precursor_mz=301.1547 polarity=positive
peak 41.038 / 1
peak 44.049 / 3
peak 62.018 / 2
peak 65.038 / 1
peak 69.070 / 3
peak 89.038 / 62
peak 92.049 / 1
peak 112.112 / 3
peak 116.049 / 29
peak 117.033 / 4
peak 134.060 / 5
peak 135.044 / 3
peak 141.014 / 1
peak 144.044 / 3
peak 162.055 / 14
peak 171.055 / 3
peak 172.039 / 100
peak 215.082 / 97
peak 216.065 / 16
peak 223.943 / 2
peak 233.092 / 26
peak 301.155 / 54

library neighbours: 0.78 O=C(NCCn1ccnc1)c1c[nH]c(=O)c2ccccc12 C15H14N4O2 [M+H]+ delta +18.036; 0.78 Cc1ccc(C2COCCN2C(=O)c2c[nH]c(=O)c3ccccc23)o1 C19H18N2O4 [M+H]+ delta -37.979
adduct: [M+H]+
formula: C17H20N2O3
fragments: 233.092 C12H13N2O3+; 216.065 C12H10NO3+; 215.082 C12H11N2O2+; 172.039 C10H6NO2+; 162.055 C9H8NO2+; 134.060 C8H8NO+; 116.049 C8H6N+; 89.038 C7H5+
smiles: CCC1(C)COCCN1C(=O)c1ccc(-c2cnco2)cc1
name: 3-ethyl-3-methyl-4-[4-(1,3-oxazol-5-yl)benzoyl]morpholine
instrument: Orbitrap ID-X
collision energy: merged NCE 15/20/30/60
